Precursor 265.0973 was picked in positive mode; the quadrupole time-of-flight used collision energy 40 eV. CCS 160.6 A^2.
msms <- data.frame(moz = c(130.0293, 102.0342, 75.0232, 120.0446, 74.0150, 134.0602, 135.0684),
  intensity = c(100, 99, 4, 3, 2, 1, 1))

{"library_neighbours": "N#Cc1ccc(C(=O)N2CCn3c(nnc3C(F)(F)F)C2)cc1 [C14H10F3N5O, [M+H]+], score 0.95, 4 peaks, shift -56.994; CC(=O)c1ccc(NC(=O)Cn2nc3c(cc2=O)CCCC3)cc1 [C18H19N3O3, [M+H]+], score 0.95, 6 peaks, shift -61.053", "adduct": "[M+H]+", "neutral_mass": "264.0899", "formula": "C16H12N2O2", "precursor_ion": "C16H13N2O2+", "fragments": "130.0293 C8H4NO+; 102.0342 C7H4N+; 75.0232 C6H3+", "smiles": "N#Cc1cccc(C(=O)N2CCOc3ccccc32)c1", "name": "3-(3,4-dihydro-2H-1,4-benzoxazine-4-carbonyl)benzonitrile"}
